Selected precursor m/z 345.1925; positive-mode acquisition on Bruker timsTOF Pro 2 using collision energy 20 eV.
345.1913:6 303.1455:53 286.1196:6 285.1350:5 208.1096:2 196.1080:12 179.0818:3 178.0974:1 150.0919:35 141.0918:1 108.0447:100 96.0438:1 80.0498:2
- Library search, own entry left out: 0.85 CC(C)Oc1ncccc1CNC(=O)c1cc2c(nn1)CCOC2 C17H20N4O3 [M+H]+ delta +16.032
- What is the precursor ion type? [M+H]+
- Which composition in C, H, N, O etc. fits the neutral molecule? C18H24N4O3
- Fragment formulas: 303.1455 C15H19N4O3+; 150.0919 C9H12NO+; 108.0447 C6H6NO+
- Which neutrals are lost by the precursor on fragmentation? C3H6 (propene) to 303.1455
- Annotation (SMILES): CC(C)Oc1ncccc1CNC(=O)c1n[nH]c2c1CC(C)OC2C
